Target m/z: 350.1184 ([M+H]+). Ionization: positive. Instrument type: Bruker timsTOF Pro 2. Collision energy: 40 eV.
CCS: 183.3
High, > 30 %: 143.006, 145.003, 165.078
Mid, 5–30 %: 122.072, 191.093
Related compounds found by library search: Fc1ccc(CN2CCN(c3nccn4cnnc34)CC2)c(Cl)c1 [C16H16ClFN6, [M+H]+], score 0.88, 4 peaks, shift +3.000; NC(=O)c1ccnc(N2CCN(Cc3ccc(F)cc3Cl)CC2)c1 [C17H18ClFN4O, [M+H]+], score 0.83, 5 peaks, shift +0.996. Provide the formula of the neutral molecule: C16H17ClFN5O. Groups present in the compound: amide; tertiary amine; benzene ring; piperazine; aryl fluoride; aryl chloride. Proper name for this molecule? 6-{4-[(2-chloro-4-fluorophenyl)methyl]piperazin-1-yl}pyridazine-3-carboxamide. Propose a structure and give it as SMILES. NC(=O)c1ccc(N2CCN(Cc3ccc(F)cc3Cl)CC2)nn1.
